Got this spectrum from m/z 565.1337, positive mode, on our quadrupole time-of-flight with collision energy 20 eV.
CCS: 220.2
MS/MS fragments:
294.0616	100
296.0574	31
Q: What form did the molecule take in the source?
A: [2M+Na]+
Q: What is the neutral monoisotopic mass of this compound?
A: 271.0724
Q: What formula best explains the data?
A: C11H14ClN3O3
Q: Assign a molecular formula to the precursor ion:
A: C22H28Cl2N6NaO6+
Q: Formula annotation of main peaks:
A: 294.0616 C11H14ClN3NaO3+
